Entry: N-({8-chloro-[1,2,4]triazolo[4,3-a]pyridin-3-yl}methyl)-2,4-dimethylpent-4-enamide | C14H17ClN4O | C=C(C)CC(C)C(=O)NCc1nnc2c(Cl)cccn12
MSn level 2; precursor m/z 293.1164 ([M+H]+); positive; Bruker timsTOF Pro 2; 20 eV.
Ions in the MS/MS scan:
mz|Relative|ion
154.018|71|C6H5ClN3+
166.017|241|C7H5ClN3+
183.044|1000|C7H8ClN4+
293.117|569|C14H18ClN4O+
